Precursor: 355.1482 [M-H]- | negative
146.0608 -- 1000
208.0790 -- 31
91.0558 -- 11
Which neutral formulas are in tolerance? C12H20N8O5 (-0.5 ppm), C20H24N2O2S (-1.0 ppm), C18H29O3PS (-5.7 ppm); 70 CHNOPSFCl formulas within 10 ppm. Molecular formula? C20H24N2O2S. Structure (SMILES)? O=C(NC1CCCc2[nH]c(=O)ccc21)C1(c2cccs2)CCCCC1. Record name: N-(2-oxo-1,2,5,6,7,8-hexahydroquinolin-5-yl)-1-(thiophen-2-yl)cyclohexane-1-carboxamide. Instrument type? Bruker timsTOF Pro 2. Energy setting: 20 eV. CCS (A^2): 193.4.
